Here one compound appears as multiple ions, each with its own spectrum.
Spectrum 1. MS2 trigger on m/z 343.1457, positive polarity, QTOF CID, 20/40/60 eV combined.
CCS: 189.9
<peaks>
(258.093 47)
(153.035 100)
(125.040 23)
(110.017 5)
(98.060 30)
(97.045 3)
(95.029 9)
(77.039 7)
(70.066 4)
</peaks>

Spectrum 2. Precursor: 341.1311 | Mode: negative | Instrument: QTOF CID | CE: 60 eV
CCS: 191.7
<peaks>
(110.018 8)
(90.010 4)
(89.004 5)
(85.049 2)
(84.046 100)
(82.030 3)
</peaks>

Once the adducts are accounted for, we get 342.1384 from 343.1457 as [M+H]+, 342.1384 from 341.1311 as [M-H]-.
{"formula": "C19H19FN2O3", "fragments": "from the [M-H]- precursor, 110.018 C6H3FO-, 90.010 C6H2O-, 84.046 C4H6NO-, 82.030 C4H4NO-", "smiles": "COc1cc(C(=O)Nc2ccc(CN3CCCC3=O)cc2)ccc1F"}
